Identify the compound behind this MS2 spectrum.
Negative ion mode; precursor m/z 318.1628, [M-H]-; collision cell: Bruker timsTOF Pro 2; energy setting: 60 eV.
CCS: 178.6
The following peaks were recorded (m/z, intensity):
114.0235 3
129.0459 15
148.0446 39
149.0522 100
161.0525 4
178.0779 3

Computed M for [M-H]-: 318.1628 + 1.0073 = 319.1701
How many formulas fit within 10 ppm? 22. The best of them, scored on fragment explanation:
C18H26NO2P -0.1 ppm, 100%
C17H22FN3O2 +1.5 ppm, 100%
C15H27FNO3P -3.7 ppm, 98%
C13H18FN9 +9.9 ppm, 100%
Product-ion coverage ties C17H22FN3O2 with C13H18FN9; formula assigned as C17H22FN3O2 (+1.5 ppm, RDBE 8).
Formulas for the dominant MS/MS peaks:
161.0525 C9H6FN2-, loss of C8H15NO2
149.0522 C8H6FN2-, loss of C9H15NO2
148.0446 C8H5FN2-, loss of C9H16NO2
129.0459 C8H5N2-, loss of C9H16FNO2
Thus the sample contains N-[2-(5-fluoro-1H-1,3-benzodiazol-2-yl)ethyl]-2,2-dimethyloxane-4-carboxamide (C17H22FN3O2), drawn as CC1(C)CC(C(=O)NCCc2nc3cc(F)ccc3[nH]2)CCO1.
